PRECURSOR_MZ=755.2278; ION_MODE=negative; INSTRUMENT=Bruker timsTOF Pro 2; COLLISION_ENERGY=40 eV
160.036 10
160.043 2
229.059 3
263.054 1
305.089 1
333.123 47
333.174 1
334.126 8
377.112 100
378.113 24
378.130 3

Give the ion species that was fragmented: [2M-H]-
Which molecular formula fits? C19H17F3N2O3
Main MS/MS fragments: 377.112 C19H16F3N2O3-
Structure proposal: Cc1nc(C(F)(F)F)ccc1C(=O)N1C(C(=O)O)CCC1c1ccccc1
